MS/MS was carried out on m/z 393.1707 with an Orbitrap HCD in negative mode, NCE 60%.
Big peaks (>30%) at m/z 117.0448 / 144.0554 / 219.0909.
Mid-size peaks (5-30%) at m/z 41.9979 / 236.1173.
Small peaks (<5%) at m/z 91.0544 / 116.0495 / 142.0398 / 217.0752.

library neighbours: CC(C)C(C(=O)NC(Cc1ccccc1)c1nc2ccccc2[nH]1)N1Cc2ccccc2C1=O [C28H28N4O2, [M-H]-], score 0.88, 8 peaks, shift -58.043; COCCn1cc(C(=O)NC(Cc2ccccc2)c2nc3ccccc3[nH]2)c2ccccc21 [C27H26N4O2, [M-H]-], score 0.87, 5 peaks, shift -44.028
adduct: [M-H]-
formula: C25H22N4O
fragments: 236.1173 C15H14N3-; 219.0909 C15H11N2-; 144.0554 C8H6N3-; 117.0448 C7H5N2-; 41.9979 CNO-
smiles: O=C(Cn1ccc2ccccc21)NC(Cc1ccccc1)c1nc2ccccc2[nH]1
